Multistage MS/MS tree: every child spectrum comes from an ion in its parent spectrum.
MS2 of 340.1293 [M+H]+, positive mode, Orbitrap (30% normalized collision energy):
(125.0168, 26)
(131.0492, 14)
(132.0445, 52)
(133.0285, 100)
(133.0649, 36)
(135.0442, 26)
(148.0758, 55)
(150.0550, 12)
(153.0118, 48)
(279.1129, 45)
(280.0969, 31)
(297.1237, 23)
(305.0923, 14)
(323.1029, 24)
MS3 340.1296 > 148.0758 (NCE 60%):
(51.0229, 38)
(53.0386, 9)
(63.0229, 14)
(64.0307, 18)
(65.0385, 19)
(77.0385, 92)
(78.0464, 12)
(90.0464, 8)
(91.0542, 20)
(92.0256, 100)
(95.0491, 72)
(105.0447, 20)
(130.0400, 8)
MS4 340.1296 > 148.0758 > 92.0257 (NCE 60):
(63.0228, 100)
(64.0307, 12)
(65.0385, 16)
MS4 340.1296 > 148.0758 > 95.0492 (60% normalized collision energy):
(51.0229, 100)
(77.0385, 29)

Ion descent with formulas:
C18H18N3O4+ -(C9H8N2O3)-> C9H10NO+ -(C3H6N)-> C6H4O+
C18H18N3O4+ -(C9H8N2O3)-> C9H10NO+ -(C3H3N)-> C6H7O+
{"formula": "C18H17N3O4", "smiles": "O=C1OC(CC(=NNC(N)=O)c2ccc(OC)cc2)c2ccccc21"}
